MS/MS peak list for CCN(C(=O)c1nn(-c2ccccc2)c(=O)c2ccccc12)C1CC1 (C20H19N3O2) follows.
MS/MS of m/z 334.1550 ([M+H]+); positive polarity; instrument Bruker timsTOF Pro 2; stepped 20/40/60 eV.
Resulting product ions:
-----
65.039:6
77.039:6
79.055:6
84.045:9
89.039:4
93.034:12
112.076:11
115.055:9
117.071:36
135.045:5
163.040:54
220.097:7
221.071:29
249.066:65
334.156:100
-----
